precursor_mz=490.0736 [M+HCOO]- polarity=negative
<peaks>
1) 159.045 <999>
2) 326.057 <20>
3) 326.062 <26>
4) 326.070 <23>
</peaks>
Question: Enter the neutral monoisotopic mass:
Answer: 445.0751
Question: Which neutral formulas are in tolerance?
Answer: C22H20ClNO5S (+0.7 ppm), C19H11F4N7S (+4.8 ppm), C12H17F2N5O9S (+8.7 ppm); 313 CHNOPSFCl formulas within 10 ppm
Question: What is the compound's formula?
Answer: C22H20ClNO5S
Question: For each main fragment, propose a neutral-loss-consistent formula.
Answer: 159.045 C10H7O2-
Question: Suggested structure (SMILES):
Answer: S1(=O)(=O)CCC(N(Cc2ccccc2Cl)C(=O)c2cc(=O)c3ccc(C)cc3o2)C1
Question: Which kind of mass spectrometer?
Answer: Bruker timsTOF Pro 2
Question: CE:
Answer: 40 eV
Question: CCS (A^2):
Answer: 209.2
